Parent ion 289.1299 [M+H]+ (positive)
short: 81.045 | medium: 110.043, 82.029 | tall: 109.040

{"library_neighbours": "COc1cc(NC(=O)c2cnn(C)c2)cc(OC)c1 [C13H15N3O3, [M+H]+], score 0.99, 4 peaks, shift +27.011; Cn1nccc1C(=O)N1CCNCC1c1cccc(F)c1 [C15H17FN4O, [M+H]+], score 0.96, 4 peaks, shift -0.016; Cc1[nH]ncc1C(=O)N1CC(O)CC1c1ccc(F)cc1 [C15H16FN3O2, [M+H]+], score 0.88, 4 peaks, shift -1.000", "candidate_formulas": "C14H16N4O3 (+1.3 ppm), C10H20F3N2O2P (+4.1 ppm), C9H22F2N4S2 (-9.6 ppm); 29 CHNOPSFCl formulas within 10 ppm", "formula": "C14H16N4O3", "fragments": "109.040 C5H5N2O+; 81.045 C4H5N2+", "rdbe": "9", "smiles": "COc1ccc(NC(C)=O)cc1NC(=O)c1cnn(C)c1", "instrument": "Bruker timsTOF Pro 2", "collision_energy": "60 eV", "ccs": "166.8"}
